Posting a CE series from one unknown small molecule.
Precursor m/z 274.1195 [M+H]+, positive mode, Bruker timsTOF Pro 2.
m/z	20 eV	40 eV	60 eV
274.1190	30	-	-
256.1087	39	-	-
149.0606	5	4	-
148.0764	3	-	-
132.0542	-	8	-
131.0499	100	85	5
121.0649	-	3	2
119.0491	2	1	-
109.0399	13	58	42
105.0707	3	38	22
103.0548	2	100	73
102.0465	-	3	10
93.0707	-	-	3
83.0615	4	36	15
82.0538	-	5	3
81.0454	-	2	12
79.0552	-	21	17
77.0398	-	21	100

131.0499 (C9H7O+) dominates at low energy and 77.0398 (C6H5+) at high energy.
Question: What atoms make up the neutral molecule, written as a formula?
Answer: C14H15N3O3
Question: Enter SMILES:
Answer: c1cc(C(=O)O)ccc1CCNC(=O)c1ccnn1C
